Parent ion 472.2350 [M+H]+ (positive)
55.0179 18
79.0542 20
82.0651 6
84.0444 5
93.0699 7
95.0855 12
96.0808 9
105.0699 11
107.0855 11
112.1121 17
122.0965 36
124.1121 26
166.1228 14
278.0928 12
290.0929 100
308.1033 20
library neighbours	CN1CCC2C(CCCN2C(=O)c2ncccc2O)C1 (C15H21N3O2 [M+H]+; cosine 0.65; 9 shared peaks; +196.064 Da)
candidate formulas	C27H29N5O3 (+1.5 ppm), C19H30F5N5O3 (+1.8 ppm), C18H39FN5O2PS2 (+2.2 ppm), C13H32F3N7O8 (+2.7 ppm), C19H34ClN9OS (-3.9 ppm); 73 CHNOPSFCl formulas within 5 ppm
formula	C27H29N5O3
class	Benzene and substituted derivatives / Diphenylethers
smiles	C=CC(=O)N1CCC(C2CCNc3c(C(N)=O)c(-c4ccc(Oc5ccccc5)cc4)nn32)CC1
name	Zanubrutinib
instrument	Orbitrap ID-X
collision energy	60% (normalized)
